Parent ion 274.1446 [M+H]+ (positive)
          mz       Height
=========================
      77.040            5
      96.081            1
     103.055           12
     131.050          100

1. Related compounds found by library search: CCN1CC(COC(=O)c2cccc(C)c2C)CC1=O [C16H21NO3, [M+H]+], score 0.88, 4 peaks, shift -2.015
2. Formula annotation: C16H19NO3
3. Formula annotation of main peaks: 131.050 C9H7O+, 103.055 C8H7+, 77.040 C6H5+
4. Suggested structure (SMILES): CC1CN(Cc2coc3ccccc23)CC1(C)C(=O)O
5. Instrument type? Bruker timsTOF Pro 2
6. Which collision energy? 40 eV
7. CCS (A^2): 163.0
